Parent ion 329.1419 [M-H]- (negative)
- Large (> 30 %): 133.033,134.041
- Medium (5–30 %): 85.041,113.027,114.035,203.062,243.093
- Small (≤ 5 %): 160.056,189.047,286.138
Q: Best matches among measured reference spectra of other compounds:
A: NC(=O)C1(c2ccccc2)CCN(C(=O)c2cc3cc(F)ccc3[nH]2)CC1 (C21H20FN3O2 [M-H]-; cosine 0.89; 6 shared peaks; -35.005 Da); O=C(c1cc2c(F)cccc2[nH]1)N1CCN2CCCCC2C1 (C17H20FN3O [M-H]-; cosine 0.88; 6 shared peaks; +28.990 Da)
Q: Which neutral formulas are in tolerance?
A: C17H19FN4O2 (-0.1 ppm), C10H19FN10S (-2.2 ppm), C10H24FN4O5P (+7.1 ppm), C18H28Cl2O (-7.7 ppm); 47 CHNOPSFCl formulas within 10 ppm
Q: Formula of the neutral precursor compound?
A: C17H19FN4O2
Q: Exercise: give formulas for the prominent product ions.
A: 203.062 C11H8FN2O-, 189.047 C10H6FN2O-, 134.041 C8H5FN-, 133.033 C8H4FN-, 114.035 C8H4N-, 85.041 C3H5N2O-
Q: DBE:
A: 10
Q: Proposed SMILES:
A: O=C(c1cc2c(F)cccc2[nH]1)N1CCCC(N2CCNC2=O)C1
Q: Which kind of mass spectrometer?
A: Bruker timsTOF Pro 2
Q: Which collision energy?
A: 60 eV
Q: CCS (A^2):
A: 177.6
